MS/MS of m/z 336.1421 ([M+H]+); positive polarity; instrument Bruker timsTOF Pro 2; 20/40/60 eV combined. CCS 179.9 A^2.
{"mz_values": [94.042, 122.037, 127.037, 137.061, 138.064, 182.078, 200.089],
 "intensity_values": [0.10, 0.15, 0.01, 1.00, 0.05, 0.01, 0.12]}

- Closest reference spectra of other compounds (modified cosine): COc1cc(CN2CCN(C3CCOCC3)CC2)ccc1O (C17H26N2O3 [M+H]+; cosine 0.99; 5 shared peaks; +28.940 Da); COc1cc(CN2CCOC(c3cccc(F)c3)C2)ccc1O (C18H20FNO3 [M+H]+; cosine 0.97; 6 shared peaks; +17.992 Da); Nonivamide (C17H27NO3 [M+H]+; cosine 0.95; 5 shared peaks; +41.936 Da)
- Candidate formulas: C18H19F2NO3 (+4.5 ppm), C16H21F4NS (+5.2 ppm), C12H20F2N5O2P (+7.6 ppm), C18H25NOS2 (-8.8 ppm); 50 CHNOPSFCl formulas within 10 ppm
- Elemental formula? C18H19F2NO3
- Exercise: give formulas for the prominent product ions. 200.089 C10H12F2NO+
- Determine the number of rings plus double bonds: 9
- Canonical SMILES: COc1cc(CN2CCOC(c3ccc(F)cc3F)C2)ccc1O
